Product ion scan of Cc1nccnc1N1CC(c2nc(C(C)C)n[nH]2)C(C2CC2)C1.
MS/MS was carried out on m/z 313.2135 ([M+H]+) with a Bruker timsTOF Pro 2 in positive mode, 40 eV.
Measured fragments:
#M/Z	Abund
192.1505	100
150.1035	65
122.0719	45
160.0879	39
202.1346	34
138.1033	33
204.1501	26
112.0877	19
162.1034	18
176.1192	17
188.1191	16
93.0452	16
124.0877	11
125.0954	10
177.1262	9
189.1257	9
CCS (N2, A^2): 176.1
